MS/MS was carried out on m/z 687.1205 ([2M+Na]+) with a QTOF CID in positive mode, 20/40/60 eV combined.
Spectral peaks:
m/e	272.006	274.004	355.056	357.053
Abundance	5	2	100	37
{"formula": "C13H12ClF3N4O", "smiles": "CC(=O)N(C)Cc1cn(-c2cc(C(F)(F)F)ccc2Cl)nn1"}
